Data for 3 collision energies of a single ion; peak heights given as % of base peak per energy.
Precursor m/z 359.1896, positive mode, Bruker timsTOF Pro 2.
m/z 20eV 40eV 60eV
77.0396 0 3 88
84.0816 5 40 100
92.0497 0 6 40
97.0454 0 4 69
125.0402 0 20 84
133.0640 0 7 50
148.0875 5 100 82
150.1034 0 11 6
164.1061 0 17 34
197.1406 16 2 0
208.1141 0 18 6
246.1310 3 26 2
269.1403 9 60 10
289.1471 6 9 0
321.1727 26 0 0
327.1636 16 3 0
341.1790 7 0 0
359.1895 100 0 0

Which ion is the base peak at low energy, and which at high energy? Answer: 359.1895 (C16H25F2N4O3+) and 84.0816 (C5H10N+), respectively.
Ionization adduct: [M+H]+
Q: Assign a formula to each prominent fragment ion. 327.1636 C15H21F2N4O2+, 269.1403 C12H18FN4O2+, 246.1310 C12H18F2NO2+, 208.1141 C9H16F2NO2+, 148.0875 C8H10N3+, 125.0402 C7H6FO+, 92.0497 C6H6N+, 84.0816 C5H10N+
Which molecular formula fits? C16H24F2N4O3
Identify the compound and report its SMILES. C1CCN(C(=O)C(F)(F)C2(O)CCCC2)C(c2nc(COC)n[nH]2)C1
